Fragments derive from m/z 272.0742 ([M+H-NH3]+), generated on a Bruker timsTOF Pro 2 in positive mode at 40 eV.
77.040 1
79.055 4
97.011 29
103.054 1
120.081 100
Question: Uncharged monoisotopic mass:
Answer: 288.0932
Question: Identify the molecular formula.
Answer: C15H16N2O2S
Question: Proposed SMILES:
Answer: C(=O)(Cc1cccs1)NC(C)(C(N)=O)c1ccccc1
